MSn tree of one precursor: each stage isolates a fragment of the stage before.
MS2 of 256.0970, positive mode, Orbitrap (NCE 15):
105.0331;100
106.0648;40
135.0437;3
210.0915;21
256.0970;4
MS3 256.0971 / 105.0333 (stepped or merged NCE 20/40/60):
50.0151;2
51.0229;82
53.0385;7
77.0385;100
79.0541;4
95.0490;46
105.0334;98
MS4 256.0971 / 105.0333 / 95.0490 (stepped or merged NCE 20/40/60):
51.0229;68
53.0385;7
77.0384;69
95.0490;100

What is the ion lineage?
C15H14NO3+, minus C8H9NO2 gives C7H5O+
- What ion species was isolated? [M+H]+
- Give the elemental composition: C15H13NO3
- Deduced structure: O=C(NC(C(=O)O)c1ccccc1)c1ccccc1
